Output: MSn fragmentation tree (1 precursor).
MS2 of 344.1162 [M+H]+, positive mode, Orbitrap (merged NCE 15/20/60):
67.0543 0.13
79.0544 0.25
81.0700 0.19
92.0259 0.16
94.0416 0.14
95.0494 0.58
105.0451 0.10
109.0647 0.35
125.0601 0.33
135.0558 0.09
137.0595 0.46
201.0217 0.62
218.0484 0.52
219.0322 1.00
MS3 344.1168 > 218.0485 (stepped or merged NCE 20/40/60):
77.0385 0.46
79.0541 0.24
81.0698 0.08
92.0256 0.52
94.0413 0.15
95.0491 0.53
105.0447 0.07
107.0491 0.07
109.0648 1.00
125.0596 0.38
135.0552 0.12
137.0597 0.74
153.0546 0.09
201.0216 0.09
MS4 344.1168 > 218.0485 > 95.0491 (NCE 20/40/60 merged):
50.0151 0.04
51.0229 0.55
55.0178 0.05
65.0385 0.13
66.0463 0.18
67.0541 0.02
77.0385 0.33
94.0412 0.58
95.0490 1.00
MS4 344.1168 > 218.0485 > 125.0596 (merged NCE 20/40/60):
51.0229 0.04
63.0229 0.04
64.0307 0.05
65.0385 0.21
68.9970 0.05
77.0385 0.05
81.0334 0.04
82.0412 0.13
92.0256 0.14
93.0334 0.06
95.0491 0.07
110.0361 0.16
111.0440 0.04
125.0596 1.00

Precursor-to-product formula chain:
C15H22NO6S+ -(C7H10O2)-> C8H12NO4S+ -(C2H5NO3S)-> C6H7O+
C15H22NO6S+ -(C7H10O2)-> C8H12NO4S+ -(CH3NO2S)-> C7H9O2+
- Neutral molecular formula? C15H21NO6S
- Suggested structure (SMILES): COc1ccc(OC)c(S(=O)(=O)NC2(CC(=O)O)CCCC2)c1
